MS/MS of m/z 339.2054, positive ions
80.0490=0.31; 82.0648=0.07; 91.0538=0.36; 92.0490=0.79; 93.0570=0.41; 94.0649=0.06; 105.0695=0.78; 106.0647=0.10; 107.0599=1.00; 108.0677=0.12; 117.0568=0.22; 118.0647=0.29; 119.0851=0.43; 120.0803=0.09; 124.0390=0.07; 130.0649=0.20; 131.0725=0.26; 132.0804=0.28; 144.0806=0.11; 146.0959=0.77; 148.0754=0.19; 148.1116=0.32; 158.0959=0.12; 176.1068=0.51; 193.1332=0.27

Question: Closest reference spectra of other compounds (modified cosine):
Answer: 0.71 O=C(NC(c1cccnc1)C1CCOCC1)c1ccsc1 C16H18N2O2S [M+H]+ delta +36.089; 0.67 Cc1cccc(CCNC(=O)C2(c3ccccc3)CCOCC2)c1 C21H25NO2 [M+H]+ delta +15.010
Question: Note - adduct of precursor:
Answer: [M+H]+
Question: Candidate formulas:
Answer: C14H31N2O5P (+3.1 ppm), C21H26N2O2 (-3.9 ppm), C13H27FN4O5 (+4.7 ppm); 16 CHNOPSFCl formulas within 5 ppm
Question: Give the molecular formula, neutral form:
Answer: C21H26N2O2
Question: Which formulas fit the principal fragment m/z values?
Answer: 176.1068 C11H14NO+, 146.0959 C10H12N+, 107.0599 C6H7N2+, 105.0695 C8H9+, 92.0490 C6H6N+
Question: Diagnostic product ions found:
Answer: 91.0538 = benzyl/tropylium
Question: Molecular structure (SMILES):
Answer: c1ccc(C)c(CCC(=O)NC(c2cccnc2)C2CCOCC2)c1
Question: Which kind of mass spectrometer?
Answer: Orbitrap ID-X
Question: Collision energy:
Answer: 60% (normalized)
